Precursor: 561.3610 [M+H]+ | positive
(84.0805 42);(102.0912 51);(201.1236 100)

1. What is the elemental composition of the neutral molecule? C25H48N6O8
2. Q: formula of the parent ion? C25H49N6O8+
3. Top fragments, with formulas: 201.1236 C9H17N2O3+, 102.0912 C5H12NO+, 84.0805 C5H10N+
4. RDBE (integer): 5
5. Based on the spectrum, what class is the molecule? Organic acids and derivatives > Carboxylic acids and derivatives > Carboxylic acid derivatives
6. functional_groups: amide, primary amine
7. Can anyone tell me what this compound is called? deferoxamine
8. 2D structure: CC(=O)N(O)CCCCCNC(=O)CCC(=O)N(O)CCCCCNC(=O)CCC(=O)N(O)CCCCCN
9. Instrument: Orbitrap ID-X
10. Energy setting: 45% (normalized)
